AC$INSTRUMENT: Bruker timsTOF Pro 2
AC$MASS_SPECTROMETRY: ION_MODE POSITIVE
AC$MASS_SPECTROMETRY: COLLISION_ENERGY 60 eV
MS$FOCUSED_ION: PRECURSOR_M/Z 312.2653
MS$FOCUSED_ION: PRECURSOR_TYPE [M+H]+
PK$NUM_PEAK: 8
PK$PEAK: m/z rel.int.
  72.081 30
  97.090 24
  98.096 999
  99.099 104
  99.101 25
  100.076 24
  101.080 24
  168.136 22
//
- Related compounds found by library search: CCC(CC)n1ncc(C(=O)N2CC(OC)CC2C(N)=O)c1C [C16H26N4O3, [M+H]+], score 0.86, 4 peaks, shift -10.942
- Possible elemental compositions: C17H33N3O2 (+2.4 ppm), C10H30FN9O (+7.4 ppm), C12H31F2N7 (-9.2 ppm)
- Which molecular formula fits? C17H33N3O2
- State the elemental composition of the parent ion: C17H34N3O2+
- Write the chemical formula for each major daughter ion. 98.096 C6H12N+
- In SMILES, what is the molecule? CCC(CC)CNC(=O)N1CCC(CN2CCOCC2)CC1
